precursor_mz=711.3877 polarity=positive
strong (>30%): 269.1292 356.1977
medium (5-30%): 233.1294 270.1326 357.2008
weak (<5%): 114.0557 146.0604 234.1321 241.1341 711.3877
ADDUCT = [2M+H]+
FORMULA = C20H25N3O3
FRAGMENTS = 356.1977 C20H26N3O3+, 269.1292 C16H17N2O2+, 233.1294 C13H17N2O2+
SMILES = c1ccc(NCc2noc3c2CCCC3)c(C)c1C(=O)N1CCOCC1
INSTRUMENT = Bruker timsTOF Pro 2
COLLISION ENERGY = 20/40/60 eV combined
CCS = 270.6
